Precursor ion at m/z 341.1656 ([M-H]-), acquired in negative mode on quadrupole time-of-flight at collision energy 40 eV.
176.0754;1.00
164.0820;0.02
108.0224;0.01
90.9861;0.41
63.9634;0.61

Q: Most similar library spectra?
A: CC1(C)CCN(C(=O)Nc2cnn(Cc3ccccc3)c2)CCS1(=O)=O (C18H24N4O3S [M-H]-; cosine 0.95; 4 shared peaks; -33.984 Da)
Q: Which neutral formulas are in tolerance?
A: C15H26N4O3S (+0.9 ppm), C18H22F4N2 (+2.8 ppm), C16H27N2O4P (+5.9 ppm), C13H23FN8S (-6.3 ppm), C18H28FO3P (-9.2 ppm); 45 CHNOPSFCl formulas within 10 ppm
Q: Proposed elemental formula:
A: C15H26N4O3S
Q: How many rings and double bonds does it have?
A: 5
Q: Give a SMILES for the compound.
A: CC(C)(C)n1cc(NC(=O)N2CCC(C)(C)S(=O)(=O)CC2)cn1
